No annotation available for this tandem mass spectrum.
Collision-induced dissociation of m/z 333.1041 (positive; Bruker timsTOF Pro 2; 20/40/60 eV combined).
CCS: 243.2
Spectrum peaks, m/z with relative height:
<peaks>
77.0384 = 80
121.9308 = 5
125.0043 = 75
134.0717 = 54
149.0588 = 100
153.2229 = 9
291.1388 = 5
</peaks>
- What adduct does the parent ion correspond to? [M+H]+
- Neutral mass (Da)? 332.0961
- Precursor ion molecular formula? C14H22ClN2O3S+
- Propose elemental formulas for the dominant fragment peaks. 77.0384 C6H5+
- Anyone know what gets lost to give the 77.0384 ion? C8H17ClN2O3S
- Diagnostic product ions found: 77.0384 = phenyl
- What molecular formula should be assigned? C14H21ClN2O3S
- Identify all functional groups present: amide, sulfonamide, benzene ring, aryl chloride
- Assigned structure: CN(CCc1ccc(Cl)cc1)C(=O)CCS(=O)(=O)N(C)C
